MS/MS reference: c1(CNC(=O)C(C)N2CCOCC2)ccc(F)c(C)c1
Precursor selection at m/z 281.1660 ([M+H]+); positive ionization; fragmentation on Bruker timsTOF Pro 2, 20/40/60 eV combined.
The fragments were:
strong (>30%): 114.092
medium (5-30%): 281.167 123.061
CCS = 170.6
